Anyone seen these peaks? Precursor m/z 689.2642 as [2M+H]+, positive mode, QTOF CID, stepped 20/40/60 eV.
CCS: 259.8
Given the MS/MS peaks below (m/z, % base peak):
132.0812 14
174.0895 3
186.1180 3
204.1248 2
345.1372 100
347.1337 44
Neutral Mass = 344.1292
Formula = C19H21ClN2O2
Fragments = 345.1372 C19H22ClN2O2+; 132.0812 C9H10N+
Smiles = Cc1cc(OC(C)C(=O)Nc2cccc3c2CNCC3)ccc1Cl
